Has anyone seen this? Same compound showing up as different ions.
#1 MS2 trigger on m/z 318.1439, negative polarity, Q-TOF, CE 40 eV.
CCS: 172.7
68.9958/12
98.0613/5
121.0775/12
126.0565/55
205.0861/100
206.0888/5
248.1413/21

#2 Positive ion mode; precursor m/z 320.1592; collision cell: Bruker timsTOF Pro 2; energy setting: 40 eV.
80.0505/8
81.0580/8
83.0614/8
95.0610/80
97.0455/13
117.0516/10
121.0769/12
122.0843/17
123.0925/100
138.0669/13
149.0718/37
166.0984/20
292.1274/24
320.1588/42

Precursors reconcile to 319.1512 from 318.1439 as [M-H]-; 319.1519 from 320.1592 as [M+H]+.
- Elemental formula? C14H20F3N3O2
- MS2 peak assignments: from the [M+H]+ precursor, 292.1274 C12H17F3N3O2+; 122.0843 C7H10N2+; 117.0516 C6H7F2+; 83.0614 C4H7N2+; 81.0580 C5H7N+
- Annotation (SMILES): CC(C)C(NC(=O)c1cc(C2CC2)n(C)n1)C(O)C(F)(F)F
